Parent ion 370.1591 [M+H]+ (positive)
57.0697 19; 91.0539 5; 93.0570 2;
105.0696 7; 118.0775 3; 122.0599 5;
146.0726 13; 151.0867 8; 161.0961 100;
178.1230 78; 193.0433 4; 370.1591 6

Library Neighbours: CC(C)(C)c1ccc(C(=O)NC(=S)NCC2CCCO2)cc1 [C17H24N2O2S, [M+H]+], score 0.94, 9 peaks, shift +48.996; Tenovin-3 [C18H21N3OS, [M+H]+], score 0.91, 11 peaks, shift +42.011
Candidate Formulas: C28H19N (+0.2 ppm), C15H26F2NO5P (+0.4 ppm), C20H23N3O2S (+2.0 ppm); 37 CHNOPSFCl formulas within 5 ppm
Formula: C20H23N3O2S
Class: N-phenylthioureas
Smiles: CC(=O)Nc1ccc(NC(=S)NC(=O)c2ccc(C(C)(C)C)cc2)cc1
Name: Tenovin-1
Instrument: Orbitrap ID-X
Collision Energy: merged NCE 20/30/60
